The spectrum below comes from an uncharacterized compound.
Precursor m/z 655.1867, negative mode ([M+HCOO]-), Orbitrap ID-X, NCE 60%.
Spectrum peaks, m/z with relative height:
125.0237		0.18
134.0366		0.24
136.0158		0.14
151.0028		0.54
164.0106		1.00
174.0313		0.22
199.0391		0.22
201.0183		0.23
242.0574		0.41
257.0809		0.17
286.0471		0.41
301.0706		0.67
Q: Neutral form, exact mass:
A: 610.1898
Q: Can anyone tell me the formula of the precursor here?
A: C29H35O17-
Q: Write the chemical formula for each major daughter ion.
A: 301.0706 C16H13O6-, 286.0471 C15H10O6-, 242.0574 C14H10O4-, 201.0183 C11H5O4-, 174.0313 C10H6O3-, 164.0106 C8H4O4-, 151.0028 C7H3O4-, 134.0366 C8H6O2-
Q: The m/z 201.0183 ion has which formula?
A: C11H5O4-
Q: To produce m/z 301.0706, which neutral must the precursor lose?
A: C13H22O11
Q: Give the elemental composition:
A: C28H34O15
Q: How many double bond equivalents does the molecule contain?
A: 12
Q: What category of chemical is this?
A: Flavonoids / Flavonoid glycosides
Q: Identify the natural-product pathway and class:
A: Shikimates and Phenylpropanoids > Flavonoids
Q: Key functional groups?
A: ketone; phenol; alcohol; methoxy; glycoside; benzene ring
Q: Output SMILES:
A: COc1ccc(C2CC(=O)c3c(O)cc(OC4OC(COC5OC(C)C(O)C(O)C5O)C(O)C(O)C4O)cc3O2)cc1O
Q: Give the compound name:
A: hesperidin
